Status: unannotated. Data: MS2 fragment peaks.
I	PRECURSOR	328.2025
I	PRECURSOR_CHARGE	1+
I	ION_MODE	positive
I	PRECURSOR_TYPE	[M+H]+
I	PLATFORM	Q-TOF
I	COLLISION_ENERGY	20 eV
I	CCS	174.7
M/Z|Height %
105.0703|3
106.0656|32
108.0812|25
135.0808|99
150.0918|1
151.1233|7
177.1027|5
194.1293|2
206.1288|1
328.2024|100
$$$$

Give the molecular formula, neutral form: C19H25N3O2
SMILES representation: CCN(C(=O)NCc1ccc(C)cc1OC)C(C)c1cccnc1
So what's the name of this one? 3-ethyl-1-[(2-methoxy-4-methylphenyl)methyl]-3-[1-(pyridin-3-yl)ethyl]urea
